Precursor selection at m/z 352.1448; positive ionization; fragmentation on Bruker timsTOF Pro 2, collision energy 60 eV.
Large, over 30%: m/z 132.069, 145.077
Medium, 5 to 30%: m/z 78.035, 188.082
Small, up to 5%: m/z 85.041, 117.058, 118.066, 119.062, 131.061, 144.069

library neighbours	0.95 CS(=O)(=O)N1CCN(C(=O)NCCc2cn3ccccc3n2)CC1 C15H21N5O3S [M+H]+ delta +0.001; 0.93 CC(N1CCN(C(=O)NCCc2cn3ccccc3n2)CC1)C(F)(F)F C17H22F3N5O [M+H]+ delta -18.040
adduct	[M+H]+
formula	C15H21N5O3S
precursor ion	C15H22N5O3S+
fragments	188.082 C10H10N3O+, 145.077 C9H9N2+, 132.069 C8H8N2+, 131.061 C8H7N2+, 78.035 C5H4N+
smiles	CS(=O)(=O)NC1CCN(C(=O)NCCc2cn3ccccc3n2)C1
